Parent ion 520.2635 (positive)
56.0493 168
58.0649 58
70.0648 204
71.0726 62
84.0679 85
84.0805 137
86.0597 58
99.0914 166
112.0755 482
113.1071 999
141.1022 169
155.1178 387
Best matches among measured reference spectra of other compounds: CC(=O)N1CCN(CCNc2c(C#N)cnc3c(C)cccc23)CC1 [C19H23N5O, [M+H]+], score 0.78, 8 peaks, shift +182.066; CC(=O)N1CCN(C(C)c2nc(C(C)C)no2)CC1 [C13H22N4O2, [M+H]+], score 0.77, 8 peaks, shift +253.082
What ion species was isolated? [M+H]+
Best-fit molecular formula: C25H32F3N7O2
Major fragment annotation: 155.1178 C8H15N2O+, 141.1022 C7H13N2O+, 113.1071 C6H13N2+, 112.0755 C6H10NO+, 99.0914 C5H11N2+, 84.0805 C5H10N+, 70.0648 C4H8N+, 56.0493 C3H6N+
Likely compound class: Phenylpiperidines
Moieties: amide; tertiary amine; benzene ring; piperidine; piperazine; trifluoromethyl
Structure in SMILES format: CC(=O)N1CCN(CCOc2ccc(C3CCN(C4=Nn5c(nnc5C(F)(F)F)CC4)CC3)cc2)CC1
MS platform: Orbitrap ID-X
Which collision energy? 60% (normalized)
